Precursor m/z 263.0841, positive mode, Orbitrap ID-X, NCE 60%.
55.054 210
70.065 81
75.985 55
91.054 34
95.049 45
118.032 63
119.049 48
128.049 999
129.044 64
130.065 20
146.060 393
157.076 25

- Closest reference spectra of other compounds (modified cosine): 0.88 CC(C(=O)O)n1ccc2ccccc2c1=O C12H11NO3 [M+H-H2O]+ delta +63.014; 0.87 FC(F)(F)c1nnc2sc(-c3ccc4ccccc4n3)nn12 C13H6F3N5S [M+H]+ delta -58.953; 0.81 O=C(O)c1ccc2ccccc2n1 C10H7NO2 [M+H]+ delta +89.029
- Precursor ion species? [M+H]+
- Which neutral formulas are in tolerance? C7H17Cl2FN4O (+1.8 ppm), C8H14F4N2OS (+2.0 ppm), C13H14N2O2S (-3.0 ppm), C5H16ClFN6OS (-4.1 ppm); 16 CHNOPSFCl formulas within 5 ppm
- Neutral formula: C13H14N2O2S
- Write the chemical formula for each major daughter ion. 128.049 C9H6N+, 70.065 C4H8N+, 55.054 C4H7+
- Any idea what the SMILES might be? c1cc(S(=O)(=O)N2CCCC2)nc2ccccc12
